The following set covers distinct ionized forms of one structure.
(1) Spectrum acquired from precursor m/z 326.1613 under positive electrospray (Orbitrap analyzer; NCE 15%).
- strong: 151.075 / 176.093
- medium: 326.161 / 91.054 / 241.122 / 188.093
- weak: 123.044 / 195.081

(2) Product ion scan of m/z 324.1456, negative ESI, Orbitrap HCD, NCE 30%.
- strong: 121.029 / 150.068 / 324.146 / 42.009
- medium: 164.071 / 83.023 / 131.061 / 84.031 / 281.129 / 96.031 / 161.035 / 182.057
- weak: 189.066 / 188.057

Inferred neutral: 325.1540 from 326.1613 as [M+H]+, 325.1529 from 324.1456 as [M-H]-
formula	C17H19N5O2
fragments	from the [M+H]+ precursor, 241.122 C16H17O2+; 188.093 C9H10N5+; 176.093 C8H10N5+; 151.075 C9H11O2+; 91.054 C7H7+
smiles	CCOc1cccc(CNc2nn[nH]n2)c1OCc1ccccc1
